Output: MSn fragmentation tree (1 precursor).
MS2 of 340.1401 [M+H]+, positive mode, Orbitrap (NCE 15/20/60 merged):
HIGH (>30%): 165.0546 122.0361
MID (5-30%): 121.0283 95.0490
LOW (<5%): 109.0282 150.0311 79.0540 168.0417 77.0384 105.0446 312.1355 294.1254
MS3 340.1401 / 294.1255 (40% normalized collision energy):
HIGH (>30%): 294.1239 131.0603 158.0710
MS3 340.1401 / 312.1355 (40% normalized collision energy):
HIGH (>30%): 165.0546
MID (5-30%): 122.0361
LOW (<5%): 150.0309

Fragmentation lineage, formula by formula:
C17H18N5O3+, minus H2N2O gives C17H16N3O2+
C17H18N5O3+, minus N2 gives C17H18N3O3+
Formula	C17H17N5O3
Smiles	COc1cccc(C(=O)Nc2ccc(C)c(-n3cnnn3)c2)c1OC
